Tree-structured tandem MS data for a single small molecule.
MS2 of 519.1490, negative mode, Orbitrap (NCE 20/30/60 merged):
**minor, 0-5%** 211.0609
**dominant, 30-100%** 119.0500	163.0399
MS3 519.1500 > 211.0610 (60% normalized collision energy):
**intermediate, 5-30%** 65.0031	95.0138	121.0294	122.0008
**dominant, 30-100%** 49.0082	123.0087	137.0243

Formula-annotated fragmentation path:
C25H27O12- -(C15H16O7)-> C10H11O5-
Question: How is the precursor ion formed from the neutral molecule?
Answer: [M-H]-
Question: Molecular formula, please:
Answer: C25H28O12
Question: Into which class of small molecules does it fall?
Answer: Hydrolyzable tannins
Question: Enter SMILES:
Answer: COc1cc(C(=O)OCC2OC(Oc3ccccc3C=CC(=O)O)C(O)C(O)C2O)cc(OC)c1OC
